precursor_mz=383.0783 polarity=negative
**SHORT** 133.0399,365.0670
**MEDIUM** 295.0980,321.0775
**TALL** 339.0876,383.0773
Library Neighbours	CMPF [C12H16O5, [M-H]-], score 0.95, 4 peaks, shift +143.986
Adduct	[M-H]-
Neutral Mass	384.0870
Formula	C18H13FN4O5
Rdbe	14
Groups	carboxylic acid; phenol; aniline nitrogen; benzene ring; pyrimidine; aryl fluoride
Name	5-((4-(4-Carboxyanilino)-5-fluoropyrimidin-2-yl)amino)-2-hydroxybenzoic acid
Smiles	O=C(O)c1ccc(Nc2nc(Nc3ccc(O)c(C(=O)O)c3)ncc2F)cc1
Instrument	Orbitrap ID-X
Collision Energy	NCE 20%
